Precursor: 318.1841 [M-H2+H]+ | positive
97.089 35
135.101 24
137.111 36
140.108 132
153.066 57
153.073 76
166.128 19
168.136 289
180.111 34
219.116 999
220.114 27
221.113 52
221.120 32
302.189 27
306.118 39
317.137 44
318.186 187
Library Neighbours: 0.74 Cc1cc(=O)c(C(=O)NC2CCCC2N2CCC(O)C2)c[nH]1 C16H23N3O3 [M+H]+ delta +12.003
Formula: C14H29N3O3S
Fragments: 219.116 C9H19N2O2S+; 140.108 C8H14NO+; 97.089 C6H11N+
Groups: methoxy, secondary amine, tertiary amine, sulfonamide, pyrrolidine
Smiles: CCS(=O)(=O)NCCNC1CCCC1N1CCC(OC)C1
Name: N-(2-{[(1R,2S)-2-(3-methoxypyrrolidin-1-yl)cyclopentyl]amino}ethyl)ethane-1-sulfonamide
Instrument: Bruker timsTOF Pro 2
Collision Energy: 20 eV
Ccs: 168.2
